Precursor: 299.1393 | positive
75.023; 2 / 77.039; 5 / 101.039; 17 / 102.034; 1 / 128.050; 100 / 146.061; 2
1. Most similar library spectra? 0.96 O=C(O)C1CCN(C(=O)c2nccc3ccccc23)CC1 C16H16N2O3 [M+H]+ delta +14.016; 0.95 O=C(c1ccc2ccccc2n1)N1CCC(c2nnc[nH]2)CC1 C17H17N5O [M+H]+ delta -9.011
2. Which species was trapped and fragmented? [M+H]+
3. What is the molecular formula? C17H18N2O3
4. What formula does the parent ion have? C17H19N2O3+
5. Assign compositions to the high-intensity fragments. 128.050 C9H6N+, 77.039 C6H5+
6. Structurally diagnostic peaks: 77.039 = phenyl
7. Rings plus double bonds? 10
8. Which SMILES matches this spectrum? CC1CCC(C(=O)O)CN1C(=O)c1ccc2ccccc2n1
9. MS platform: Bruker timsTOF Pro 2
10. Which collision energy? 60 eV
11. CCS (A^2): 164.9
